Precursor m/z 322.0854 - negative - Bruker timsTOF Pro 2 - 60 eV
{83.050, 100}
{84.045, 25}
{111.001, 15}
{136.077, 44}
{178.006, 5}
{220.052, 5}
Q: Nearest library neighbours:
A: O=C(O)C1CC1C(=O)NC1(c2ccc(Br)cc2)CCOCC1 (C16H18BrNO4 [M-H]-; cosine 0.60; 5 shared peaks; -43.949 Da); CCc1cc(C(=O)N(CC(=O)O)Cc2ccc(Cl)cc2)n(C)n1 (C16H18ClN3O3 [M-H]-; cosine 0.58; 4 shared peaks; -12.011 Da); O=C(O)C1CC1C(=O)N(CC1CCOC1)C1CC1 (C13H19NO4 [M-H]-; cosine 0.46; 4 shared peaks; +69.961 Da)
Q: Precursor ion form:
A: [M-H]-
Q: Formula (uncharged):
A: C16H18ClNO4
Q: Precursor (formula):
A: C16H17ClNO4-
Q: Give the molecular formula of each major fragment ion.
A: 136.077 C8H10NO-, 84.045 C4H6NO-, 83.050 C5H7O-
Q: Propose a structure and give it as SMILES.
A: O=C(O)C1CC1C(=O)NC1(c2ccc(Cl)cc2)CCOCC1
